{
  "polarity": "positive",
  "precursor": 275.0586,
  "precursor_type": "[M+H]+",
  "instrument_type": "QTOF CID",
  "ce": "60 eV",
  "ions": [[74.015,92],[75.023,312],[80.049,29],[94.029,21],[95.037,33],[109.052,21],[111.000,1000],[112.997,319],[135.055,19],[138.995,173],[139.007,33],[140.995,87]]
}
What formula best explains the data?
C14H11ClN2O2
Which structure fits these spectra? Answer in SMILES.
O=C(c1ccccc1Cl)N1CCOc2ncccc21
Annotated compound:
1-(2-chlorobenzoyl)-1H,2H,3H-pyrido[2,3-b][1,4]oxazine
